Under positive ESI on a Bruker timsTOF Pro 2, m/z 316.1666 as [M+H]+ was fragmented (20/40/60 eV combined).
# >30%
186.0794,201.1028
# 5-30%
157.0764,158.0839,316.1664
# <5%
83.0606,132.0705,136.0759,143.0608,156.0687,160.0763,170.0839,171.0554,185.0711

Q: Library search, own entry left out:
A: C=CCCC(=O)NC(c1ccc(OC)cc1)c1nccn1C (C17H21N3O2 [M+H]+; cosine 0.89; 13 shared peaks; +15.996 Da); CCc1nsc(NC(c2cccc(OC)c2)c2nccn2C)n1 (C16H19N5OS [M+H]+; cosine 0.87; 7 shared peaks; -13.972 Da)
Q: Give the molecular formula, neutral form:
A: C17H21N3O3
Q: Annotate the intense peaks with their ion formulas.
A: 201.1028 C12H13N2O+, 186.0794 C11H10N2O+, 157.0764 C10H9N2+
Q: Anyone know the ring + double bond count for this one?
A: 9
Q: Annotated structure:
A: COc1cccc(C(NC(=O)C2CCCO2)c2nccn2C)c1
